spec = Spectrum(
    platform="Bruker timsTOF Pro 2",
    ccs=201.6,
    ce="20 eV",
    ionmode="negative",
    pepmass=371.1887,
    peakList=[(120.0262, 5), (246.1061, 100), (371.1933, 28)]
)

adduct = [M-H]-
neutral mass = 372.1962
formula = C20H25FN4O2
smiles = N#Cc1cc(C(=O)N2CCC(NC(=O)NC3CCCCC3)CC2)ccc1F
